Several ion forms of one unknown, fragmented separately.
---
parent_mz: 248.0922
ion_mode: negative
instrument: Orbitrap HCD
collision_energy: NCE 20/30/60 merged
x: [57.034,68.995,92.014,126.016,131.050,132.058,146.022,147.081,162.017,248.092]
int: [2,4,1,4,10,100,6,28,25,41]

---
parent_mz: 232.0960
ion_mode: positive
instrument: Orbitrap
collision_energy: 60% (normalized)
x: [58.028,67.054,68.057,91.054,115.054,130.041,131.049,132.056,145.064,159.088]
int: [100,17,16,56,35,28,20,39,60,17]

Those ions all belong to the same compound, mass 249.0995 from 248.0922 as [M-H]-, 249.0993 from 232.0960 as [M+H-H2O]+.
{"formula": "C13H15NO4", "fragments": "from the [M-H]- precursor, 147.081 C10H11O-; 132.058 C9H8O-; 131.050 C9H7O-", "smiles": "COc1ccc(C2C(C(=O)O)CC(=O)N2C)cc1"}
